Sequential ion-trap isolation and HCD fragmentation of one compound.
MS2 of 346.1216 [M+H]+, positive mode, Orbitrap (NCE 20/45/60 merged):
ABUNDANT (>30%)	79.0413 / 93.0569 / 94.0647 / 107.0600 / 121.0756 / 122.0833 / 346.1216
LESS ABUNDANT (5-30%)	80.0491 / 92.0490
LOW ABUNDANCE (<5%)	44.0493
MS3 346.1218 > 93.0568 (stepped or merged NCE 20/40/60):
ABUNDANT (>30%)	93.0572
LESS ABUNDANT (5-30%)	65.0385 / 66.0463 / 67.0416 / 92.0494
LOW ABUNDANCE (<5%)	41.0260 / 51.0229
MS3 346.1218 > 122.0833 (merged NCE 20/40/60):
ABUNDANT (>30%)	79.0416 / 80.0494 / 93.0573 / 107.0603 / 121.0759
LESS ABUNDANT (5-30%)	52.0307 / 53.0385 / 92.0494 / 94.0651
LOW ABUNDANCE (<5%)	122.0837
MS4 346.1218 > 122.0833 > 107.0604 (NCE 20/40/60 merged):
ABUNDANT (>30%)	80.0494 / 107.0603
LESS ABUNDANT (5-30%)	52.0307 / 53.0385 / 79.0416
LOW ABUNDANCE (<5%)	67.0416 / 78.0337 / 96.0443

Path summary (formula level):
C17H20N3O3S+ -(C11H13N2O3S)-> C6H7N+
C17H20N3O3S+ -(C10H10NO3S)-> C7H10N2+ -(CH3)-> C6H7N2+
Question: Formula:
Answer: C17H19N3O3S
Question: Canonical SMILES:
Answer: CN(Cc1cccnc1)S(=O)(=O)c1ccc2c(c1)CCCC(=O)N2
Question: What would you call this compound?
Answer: N-methyl-2-oxo-N-[(pyridin-3-yl)methyl]-2,3,4,5-tetrahydro-1H-1-benzazepine-7-sulfonamide
